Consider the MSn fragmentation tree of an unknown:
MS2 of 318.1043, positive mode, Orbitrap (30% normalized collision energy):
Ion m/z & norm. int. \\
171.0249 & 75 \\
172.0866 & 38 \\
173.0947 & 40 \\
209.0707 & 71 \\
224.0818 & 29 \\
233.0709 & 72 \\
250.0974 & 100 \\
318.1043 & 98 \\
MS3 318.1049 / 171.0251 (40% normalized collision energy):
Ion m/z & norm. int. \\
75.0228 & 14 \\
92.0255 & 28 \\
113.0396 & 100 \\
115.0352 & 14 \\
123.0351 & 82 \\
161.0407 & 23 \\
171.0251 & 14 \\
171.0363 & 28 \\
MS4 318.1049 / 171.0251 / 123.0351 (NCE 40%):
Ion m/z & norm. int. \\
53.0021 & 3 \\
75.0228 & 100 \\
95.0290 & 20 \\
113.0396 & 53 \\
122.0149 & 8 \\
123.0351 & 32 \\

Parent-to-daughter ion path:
C16H14F2N3O2+, minus C8H9N3 gives C8H5F2O2+
- Precursor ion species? [M+H]+
- Provide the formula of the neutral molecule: C16H13F2N3O2
- Deduced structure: Cc1[nH]nc2cc(NC(=O)c3cccc(OC(F)F)c3)ccc12
